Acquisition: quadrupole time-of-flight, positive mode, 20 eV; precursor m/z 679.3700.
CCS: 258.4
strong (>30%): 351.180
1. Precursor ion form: [2M+Na]+
2. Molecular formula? C18H24N4O2
3. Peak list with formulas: 351.180 C18H24N4NaO2+
